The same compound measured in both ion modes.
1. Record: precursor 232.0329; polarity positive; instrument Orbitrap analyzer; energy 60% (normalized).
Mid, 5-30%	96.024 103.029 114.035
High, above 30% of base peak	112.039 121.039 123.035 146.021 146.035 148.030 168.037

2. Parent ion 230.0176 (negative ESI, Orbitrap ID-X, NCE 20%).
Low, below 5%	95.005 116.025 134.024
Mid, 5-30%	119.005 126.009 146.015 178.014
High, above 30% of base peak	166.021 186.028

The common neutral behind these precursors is 231.0256 from 232.0329 as [M+H]+, 231.0249 from 230.0176 as [M-H]-.
Which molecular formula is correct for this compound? C8H4F3N3O2
Annotated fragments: from the [M+H]+ precursor, 168.037 C7H4F2N3+, 148.030 C7H3FN3+, 146.035 C7H4N3O+, 103.029 C6H3N2+
2D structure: O=C(O)c1nnc2c(C(F)(F)F)cccn12
